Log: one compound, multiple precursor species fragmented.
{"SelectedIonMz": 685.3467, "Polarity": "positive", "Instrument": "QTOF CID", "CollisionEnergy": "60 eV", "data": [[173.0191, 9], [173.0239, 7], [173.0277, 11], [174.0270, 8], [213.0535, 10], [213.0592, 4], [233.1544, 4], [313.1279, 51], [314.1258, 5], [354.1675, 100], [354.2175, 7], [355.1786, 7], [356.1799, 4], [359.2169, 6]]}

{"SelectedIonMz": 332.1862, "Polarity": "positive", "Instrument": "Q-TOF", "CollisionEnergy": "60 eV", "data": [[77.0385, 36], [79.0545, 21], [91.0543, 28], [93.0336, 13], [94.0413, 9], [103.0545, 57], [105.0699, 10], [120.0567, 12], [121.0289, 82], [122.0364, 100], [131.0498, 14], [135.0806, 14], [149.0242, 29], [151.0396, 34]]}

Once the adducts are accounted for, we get 331.1787 from 685.3467 as [2M+Na]+; 331.1789 from 332.1862 as [M+H]+.
Q: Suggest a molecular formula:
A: C19H25NO4
Q: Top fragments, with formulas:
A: from the [M+H]+ precursor, 151.0396 C8H7O3+, 122.0364 C7H6O2+, 121.0289 C7H5O2+, 103.0545 C8H7+, 77.0385 C6H5+
Q: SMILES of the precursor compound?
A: C=CCOc1ccc(C(=O)N2CCOC(C3CCC3)C2)cc1OC
